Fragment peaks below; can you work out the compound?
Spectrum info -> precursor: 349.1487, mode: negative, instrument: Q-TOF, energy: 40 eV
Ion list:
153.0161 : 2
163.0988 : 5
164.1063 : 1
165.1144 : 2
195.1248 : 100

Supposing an [M-H]- ion, M works out to 349.1487 + 1.0073 = 350.1560 Da.
Taking C17H20F2N4O2 from the 62 candidates at 10 ppm (+1.6 ppm error, RDBE 9).
Observed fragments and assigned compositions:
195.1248 C9H15N4O-, loss of C8H4F2O
163.0988 C8H11N4-, loss of C9H8F2O2
These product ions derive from COCc1n[nH]c(C2CCCCN2C(=O)Cc2cc(F)ccc2F)n1, molecular formula C17H20F2N4O2.
